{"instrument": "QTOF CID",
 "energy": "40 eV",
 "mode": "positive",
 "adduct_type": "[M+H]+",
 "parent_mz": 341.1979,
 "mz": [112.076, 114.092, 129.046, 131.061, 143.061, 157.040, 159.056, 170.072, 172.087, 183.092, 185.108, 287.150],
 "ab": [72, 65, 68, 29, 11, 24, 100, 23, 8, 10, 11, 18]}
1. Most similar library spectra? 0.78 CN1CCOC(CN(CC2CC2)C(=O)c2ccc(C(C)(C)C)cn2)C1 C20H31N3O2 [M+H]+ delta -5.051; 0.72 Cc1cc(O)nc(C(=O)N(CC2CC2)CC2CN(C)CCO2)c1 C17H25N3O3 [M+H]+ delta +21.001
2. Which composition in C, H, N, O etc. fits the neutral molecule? C19H24N4O2
3. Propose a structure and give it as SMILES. CN1CCOC(CN(CC2CC2)C(=O)c2nccc3cccnc23)C1
